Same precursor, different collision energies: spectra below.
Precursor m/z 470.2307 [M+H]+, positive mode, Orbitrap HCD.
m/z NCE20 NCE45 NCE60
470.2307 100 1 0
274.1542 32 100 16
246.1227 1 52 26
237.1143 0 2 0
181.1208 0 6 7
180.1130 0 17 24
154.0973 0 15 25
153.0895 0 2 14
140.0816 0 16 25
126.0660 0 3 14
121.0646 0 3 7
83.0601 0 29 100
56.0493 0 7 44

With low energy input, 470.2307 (C25H33ClN5O2+) is the prominent product ion; with high energy input, 83.0601 (C4H7N2+) is.
Question: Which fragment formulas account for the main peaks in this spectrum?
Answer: 274.1542 C15H20N3O2+; 246.1227 C13H16N3O2+; 180.1130 C9H14N3O+; 154.0973 C7H12N3O+; 140.0816 C6H10N3O+; 126.0660 C5H8N3O+; 83.0601 C4H7N2+; 56.0493 C3H6N+
Question: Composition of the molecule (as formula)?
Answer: C25H32ClN5O2
Question: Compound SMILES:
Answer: CCc1nn(CCCN2CCN(c3cccc(Cl)c3)CC2)c(=O)n1CCOc1ccccc1
Question: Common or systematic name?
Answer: nefazodone
